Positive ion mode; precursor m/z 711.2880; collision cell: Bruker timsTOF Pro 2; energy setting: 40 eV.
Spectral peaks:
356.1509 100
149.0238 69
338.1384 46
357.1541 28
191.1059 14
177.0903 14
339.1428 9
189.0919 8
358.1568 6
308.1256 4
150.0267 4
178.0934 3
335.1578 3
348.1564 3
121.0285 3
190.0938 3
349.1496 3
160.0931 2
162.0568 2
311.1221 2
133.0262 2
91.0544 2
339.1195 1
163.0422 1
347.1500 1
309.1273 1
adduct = [2M+H]+
formula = C20H21NO5
precursor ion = C40H43N2O10+
fragments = 356.1509 C20H22NO5+, 338.1384 C20H20NO4+, 191.1059 C12H15O2+, 177.0903 C11H13O2+, 149.0238 C8H5O3+
smiles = COc1cc(CC2CN(C(=O)c3cccc(C(=O)O)c3)C2)cc(OC)c1
